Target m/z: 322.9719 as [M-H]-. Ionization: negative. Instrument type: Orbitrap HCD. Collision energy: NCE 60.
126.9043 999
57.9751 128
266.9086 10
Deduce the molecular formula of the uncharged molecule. C9H13IN2OS. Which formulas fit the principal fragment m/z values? 126.9043 I-. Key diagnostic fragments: 126.9043 = iodide. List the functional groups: thioether, pyrimidine. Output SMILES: [nH]1c(SCCCC)nc(=O)c(I)c1C. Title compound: 2-(butylsulfanyl)-5-iodo-6-methyl-4-pyrimidinol.
